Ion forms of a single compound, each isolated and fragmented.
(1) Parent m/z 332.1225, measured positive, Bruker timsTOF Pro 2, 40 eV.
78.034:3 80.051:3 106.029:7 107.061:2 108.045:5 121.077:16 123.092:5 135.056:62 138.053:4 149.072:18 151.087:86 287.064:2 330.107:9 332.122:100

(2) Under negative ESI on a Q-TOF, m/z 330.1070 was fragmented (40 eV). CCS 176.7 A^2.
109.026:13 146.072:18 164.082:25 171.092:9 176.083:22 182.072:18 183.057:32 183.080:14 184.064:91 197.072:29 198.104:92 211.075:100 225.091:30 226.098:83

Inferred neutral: 331.1152 from 332.1225 as [M+H]+; 331.1143 from 330.1070 as [M-H]-
Question: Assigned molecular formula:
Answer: C14H16F3N3O3
Question: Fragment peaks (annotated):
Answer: from the [M-H]- precursor, 226.098 C13H12N3O-, 198.104 C12H12N3-, 197.072 C12H9N2O-, 184.064 C11H8N2O-, 164.082 C8H10N3O-
Question: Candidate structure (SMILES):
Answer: CN(C)c1ccc(C(=O)N2CC(C(=O)O)C(C(F)(F)F)C2)cn1
